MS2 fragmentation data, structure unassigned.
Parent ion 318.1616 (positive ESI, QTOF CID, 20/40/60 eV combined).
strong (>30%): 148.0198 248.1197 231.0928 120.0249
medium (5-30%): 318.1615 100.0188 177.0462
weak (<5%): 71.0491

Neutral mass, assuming [M+H]+: 318.1616 - 1.0073 = 317.1543 Da.
Searched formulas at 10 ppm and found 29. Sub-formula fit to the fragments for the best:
C9H22ClF2N7O +0.3 ppm, 87%
C10H20FN9S -1.0 ppm, 97%
C17H20FN3O2 +1.2 ppm, 100%
C12H21ClFN7 +3.9 ppm, 84%
C20H19N3O +4.8 ppm, 89%
The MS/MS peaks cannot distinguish C17H20FN3O2 from C10H20FN9S. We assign C17H20FN3O2 (+1.2 ppm error, RDBE 9).
Assigned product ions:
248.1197 C13H15FN3O+, loss of C4H6O
231.0928 C13H12FN2O+, loss of C4H9NO
177.0462 C9H6FN2O+, loss of C8H15NO
148.0198 C8H3FNO+, loss of C9H18N2O
120.0249 C7H3FN+, loss of C10H18N2O2
Annotated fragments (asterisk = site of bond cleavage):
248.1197 *NC1CCN(C(=O)c2ccc(F)c(C#N)c2)CC1
231.0928 *C1CCN(C(=O)c2ccc(F)c(C#N)c2)CC1
148.0198 *C(=O)c1ccc(F)c(C#N)c1
120.0249 *c1ccc(F)c(C#N)c1
The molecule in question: N-[1-(3-cyano-4-fluorobenzoyl)piperidin-4-yl]-2-methylpropanamide (C17H20FN3O2), SMILES CC(C)C(=O)NC1CCN(C(=O)c2ccc(F)c(C#N)c2)CC1.
